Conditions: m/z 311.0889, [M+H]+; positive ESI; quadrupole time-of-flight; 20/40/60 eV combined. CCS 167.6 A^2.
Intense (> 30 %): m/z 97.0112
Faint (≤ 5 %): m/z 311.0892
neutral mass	310.0810
candidate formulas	C14H18N2O2S2 (+2.1 ppm), C19H12F2O2 (+3.5 ppm), C9H18F3O6P (+7.5 ppm), C8H15ClN6O5 (+7.7 ppm); 65 CHNOPSFCl formulas within 10 ppm
formula	C14H18N2O2S2
fragments	97.0112 C5H5S+
smiles	CN(C)S(=O)(=O)c1ccccc1CNCc1cccs1
name	N,N-dimethyl-2-({[(thiophen-2-yl)methyl]amino}methyl)benzene-1-sulfonamide
